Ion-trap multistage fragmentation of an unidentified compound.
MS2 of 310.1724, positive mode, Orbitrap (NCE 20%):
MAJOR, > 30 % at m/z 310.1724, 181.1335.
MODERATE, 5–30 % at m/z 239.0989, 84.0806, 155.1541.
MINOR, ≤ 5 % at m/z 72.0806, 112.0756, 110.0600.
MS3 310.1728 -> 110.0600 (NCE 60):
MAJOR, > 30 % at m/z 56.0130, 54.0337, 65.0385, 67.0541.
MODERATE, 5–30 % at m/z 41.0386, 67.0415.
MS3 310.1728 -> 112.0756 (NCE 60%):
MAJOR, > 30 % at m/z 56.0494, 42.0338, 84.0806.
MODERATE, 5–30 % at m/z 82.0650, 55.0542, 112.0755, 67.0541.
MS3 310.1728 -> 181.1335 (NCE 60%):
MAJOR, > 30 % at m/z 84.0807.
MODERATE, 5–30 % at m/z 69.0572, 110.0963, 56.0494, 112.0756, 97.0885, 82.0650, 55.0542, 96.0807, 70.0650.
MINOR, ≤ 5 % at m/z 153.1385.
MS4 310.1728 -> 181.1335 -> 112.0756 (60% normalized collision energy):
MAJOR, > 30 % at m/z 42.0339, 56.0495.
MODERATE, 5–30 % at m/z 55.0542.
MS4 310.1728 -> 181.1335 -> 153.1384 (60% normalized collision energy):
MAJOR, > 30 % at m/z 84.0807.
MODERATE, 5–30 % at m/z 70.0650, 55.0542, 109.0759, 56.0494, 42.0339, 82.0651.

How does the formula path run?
C16H22F2N3O+ -(C10H14F2N2)-> C6H8NO+
C16H22F2N3O+ -(C10H12F2N2)-> C6H10NO+
C16H22F2N3O+ -(C6H5F2N)-> C10H17N2O+ -(C4H7N)-> C6H10NO+
C16H22F2N3O+ -(C6H5F2N)-> C10H17N2O+ -(CO)-> C9H17N2+
The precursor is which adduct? [M+H]+. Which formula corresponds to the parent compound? C16H21F2N3O. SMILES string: O=C(Nc1cc(F)ccc1F)N1CCCC(N2CCCC2)C1.
